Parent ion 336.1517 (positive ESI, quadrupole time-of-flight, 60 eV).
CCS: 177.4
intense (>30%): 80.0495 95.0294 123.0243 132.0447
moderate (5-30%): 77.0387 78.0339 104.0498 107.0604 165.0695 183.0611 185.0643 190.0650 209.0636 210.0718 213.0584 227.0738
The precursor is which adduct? [M+H]+. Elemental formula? C20H18FN3O. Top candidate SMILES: O=C(Nc1cccc(CNCc2ccncc2)c1)c1cccc(F)c1.
